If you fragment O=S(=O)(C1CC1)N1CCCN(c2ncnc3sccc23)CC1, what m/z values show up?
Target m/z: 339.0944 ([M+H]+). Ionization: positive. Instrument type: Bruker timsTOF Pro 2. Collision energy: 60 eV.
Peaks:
82.066 4; 108.999 4; 110.006 3; 124.010 5; 135.002 7; 136.009 36; 150.026 6; 151.030 17; 163.033 3; 164.028 100; 166.043 4; 176.028 7; 177.038 2; 178.044 19; 179.051 14; 190.044 4; 192.060 4; 206.075 10; 233.086 5
Collision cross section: 169.4
